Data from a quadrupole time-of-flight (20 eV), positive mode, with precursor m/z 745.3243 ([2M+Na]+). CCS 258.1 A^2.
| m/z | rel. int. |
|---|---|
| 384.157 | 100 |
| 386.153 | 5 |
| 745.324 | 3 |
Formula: C18H24ClN5O
